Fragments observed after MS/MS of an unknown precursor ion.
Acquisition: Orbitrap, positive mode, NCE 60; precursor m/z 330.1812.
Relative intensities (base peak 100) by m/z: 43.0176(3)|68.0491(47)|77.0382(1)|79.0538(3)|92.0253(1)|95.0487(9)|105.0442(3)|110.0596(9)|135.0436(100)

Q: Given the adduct [M+H]+, what is the neutral mass? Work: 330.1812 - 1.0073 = 329.1739 Da.
We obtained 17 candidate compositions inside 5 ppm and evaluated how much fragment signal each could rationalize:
C18H23N3O3 -0.1 ppm, 100%
C13H24ClN7O +2.5 ppm, 100%
C12H24N7O2P +3.1 ppm, 100%
Result: C18H23N3O3 (-0.1 ppm, RDBE 9). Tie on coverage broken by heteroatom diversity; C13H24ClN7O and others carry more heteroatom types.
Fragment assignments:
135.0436 C8H7O2+, loss of C10H17N3O; methylenedioxybenzyl or methoxybenzoyl
110.0596 C6H8NO+, loss of C12H16N2O2
105.0442 C6H5N2+, loss of C12H19NO3
95.0487 C6H7O+, loss of C12H17N3O2
79.0538 C6H7+, loss of C12H17N3O3
68.0491 C4H6N+, loss of C14H18N2O3
Confirmed: COc1ccccc1C(=O)N1CCN(Cc2c(C)noc2C)CC1 (C18H23N3O3).
